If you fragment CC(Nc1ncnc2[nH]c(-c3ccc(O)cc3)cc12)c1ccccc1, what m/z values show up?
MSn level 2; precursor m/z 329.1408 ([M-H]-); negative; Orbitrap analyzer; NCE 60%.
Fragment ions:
above 30% of base peak: [224.0699 [C12H8N4O-] 197.0591 182.0483]
5-30%: [223.0621 [C12H7N4O-] 196.0513 172.0642 118.0299]
below 5%: [169.0409 154.0535]
